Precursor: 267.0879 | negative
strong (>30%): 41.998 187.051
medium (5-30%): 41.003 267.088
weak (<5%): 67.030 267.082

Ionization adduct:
[M-H]-
Write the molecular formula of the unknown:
C14H12N4O2
Annotate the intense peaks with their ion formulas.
187.051 C10H7N2O2-, 41.998 CNO-, 41.003 C2HO-
Anything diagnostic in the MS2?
41.998 = cyanate
Annotated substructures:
amide, benzene ring, imidazole
Which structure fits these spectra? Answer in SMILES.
O=C(NCc1cnc[nH]1)c1cc(-c2ccccc2)no1
MS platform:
Orbitrap ID-X
Which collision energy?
stepped or merged NCE 15/20/60
